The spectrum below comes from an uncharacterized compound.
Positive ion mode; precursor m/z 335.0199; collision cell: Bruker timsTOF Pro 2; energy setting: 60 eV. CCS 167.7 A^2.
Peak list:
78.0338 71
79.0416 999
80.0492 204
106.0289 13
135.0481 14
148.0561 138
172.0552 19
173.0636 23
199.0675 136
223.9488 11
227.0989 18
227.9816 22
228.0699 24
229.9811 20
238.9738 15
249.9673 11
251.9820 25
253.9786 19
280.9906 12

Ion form [M+H]+; neutral M computed as 335.0199 - 1.0073 = 334.0126.
Allowing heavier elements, C15H12BrFN2O fits at +2.8 ppm (RDBE 10).
Breaking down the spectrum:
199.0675 C12H8FN2+, loss of C3H5BrO
148.0561 C9H7FN+, loss of C6H6BrNO
80.0492 C5H6N+, loss of C10H7BrFNO
79.0416 C5H5N+, loss of C10H8BrFNO
78.0338 C5H4N+, loss of C10H9BrFNO
Fragment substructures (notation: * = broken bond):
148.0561 *c1cc(F)c2c(c1)N(*)CCC2
80.0492 *c1ccncc1
79.0416 *c1ccncc1
78.0338 *c1ccncc1
In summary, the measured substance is C1CCN(C(=O)c2ccncc2)c2cc(Br)cc(F)c21, of composition C15H12BrFN2O.
